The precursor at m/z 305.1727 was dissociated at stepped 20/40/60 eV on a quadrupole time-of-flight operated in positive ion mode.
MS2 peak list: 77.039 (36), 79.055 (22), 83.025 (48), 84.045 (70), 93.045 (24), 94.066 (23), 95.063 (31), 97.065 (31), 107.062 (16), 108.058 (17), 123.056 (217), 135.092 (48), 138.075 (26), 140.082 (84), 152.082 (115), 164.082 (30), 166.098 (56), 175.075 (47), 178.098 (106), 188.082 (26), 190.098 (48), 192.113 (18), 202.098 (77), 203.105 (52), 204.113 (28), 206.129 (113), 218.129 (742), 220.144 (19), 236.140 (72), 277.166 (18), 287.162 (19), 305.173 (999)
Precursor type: [M+H]+. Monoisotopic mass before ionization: 304.1648. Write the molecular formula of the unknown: C14H20N6O2. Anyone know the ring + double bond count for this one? 8. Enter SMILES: COc1cc(C)nc(N2CCCC(O)(Cn3ccnn3)C2)n1.
